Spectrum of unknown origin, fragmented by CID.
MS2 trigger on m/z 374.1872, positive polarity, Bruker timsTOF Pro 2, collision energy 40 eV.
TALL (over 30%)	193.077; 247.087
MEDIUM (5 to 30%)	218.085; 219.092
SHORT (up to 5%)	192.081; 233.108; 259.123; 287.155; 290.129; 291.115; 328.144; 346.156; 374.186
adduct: [M+H]+
neutral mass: 373.1790
precursor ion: C23H24N3O2+
fragments: 247.087 C16H11N2O+, 219.092 C15H11N2+, 218.085 C15H10N2+
formula: C23H23N3O2
rdbe: 14
groups: amide, benzene ring, morpholine, pyrazole
smiles: C1CC2(C1)CN(C(=O)c1cccc(-n3nccc3-c3ccccc3)c1)CCO2
name: 8-[3-(5-phenyl-1H-pyrazol-1-yl)benzoyl]-5-oxa-8-azaspiro[3.5]nonane
